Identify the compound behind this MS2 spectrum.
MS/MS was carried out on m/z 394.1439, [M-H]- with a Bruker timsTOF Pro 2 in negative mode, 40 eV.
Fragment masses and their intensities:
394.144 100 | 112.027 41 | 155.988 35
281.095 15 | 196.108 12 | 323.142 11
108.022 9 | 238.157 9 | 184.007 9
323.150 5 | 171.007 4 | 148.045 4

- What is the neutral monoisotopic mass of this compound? 395.1515
- Assign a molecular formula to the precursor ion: C18H24N3O5S-
- Can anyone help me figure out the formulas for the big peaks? 323.142 C16H23N2O3S-; 281.095 C13H17N2O3S-; 196.108 C9H14N3O2-; 184.007 C7H6NO3S-; 148.045 C5H10NO2S-
- What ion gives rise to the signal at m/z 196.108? C9H14N3O2-
- The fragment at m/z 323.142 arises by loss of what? C2HNO2
- Elemental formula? C18H25N3O5S
- What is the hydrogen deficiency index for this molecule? 8
- Identify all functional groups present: imide, sulfonamide, urea, benzene ring, piperidine
- What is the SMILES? CCCOc1ccc(S(=O)(=O)N2CCC(C3(C)NC(=O)NC3=O)CC2)cc1
